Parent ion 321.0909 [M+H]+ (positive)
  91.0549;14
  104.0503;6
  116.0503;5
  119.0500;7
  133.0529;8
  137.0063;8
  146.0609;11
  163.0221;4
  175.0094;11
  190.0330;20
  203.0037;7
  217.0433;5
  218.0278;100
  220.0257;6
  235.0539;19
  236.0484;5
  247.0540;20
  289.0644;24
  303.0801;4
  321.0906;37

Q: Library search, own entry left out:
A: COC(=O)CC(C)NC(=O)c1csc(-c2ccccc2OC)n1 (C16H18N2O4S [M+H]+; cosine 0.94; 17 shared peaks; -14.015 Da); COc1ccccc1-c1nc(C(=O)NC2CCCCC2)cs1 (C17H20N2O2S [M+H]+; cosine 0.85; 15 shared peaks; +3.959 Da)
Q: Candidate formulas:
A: C15H16N2O4S (+1.7 ppm), C12H20ClF3O2S (+3.6 ppm), C18H12F4O (+3.7 ppm), C7H21ClN6O2S2 (-6.2 ppm); 78 CHNOPSFCl formulas within 10 ppm
Q: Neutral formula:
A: C15H16N2O4S
Q: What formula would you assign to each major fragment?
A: 289.0644 C14H13N2O3S+, 247.0540 C12H11N2O2S+, 235.0539 C11H11N2O2S+, 218.0278 C11H8NO2S+, 203.0037 C10H5NO2S+, 190.0330 C10H8NOS+, 175.0094 C9H5NOS+, 91.0549 C7H7+
Q: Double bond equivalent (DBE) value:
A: 9
Q: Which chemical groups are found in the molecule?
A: ester; amide; methoxy; benzene ring; thiazole
Q: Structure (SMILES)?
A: COC(=O)CCNC(=O)c1csc(-c2ccccc2OC)n1
Q: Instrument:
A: Bruker timsTOF Pro 2
Q: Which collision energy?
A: 20/40/60 eV combined
Q: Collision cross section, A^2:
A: 173.5
